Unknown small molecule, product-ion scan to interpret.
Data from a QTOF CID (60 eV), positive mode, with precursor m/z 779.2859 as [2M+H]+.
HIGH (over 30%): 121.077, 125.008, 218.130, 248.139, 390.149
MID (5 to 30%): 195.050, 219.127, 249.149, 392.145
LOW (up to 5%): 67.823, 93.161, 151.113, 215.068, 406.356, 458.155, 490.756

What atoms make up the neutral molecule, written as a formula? C19H23N3O4S. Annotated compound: 4-(benzenesulfonyl)-N-(4,5,6,7-tetrahydro-1H-indazol-5-yl)oxane-4-carboxamide. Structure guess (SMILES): O=C(NC1CCc2[nH]ncc2C1)C1(S(=O)(=O)c2ccccc2)CCOCC1.
